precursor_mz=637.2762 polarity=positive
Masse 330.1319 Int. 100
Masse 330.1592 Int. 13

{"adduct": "[2M+Na]+", "formula": "C16H21NO5", "rdbe": "7", "instrument": "Bruker timsTOF Pro 2", "collision_energy": "60 eV", "ccs": "230.1"}
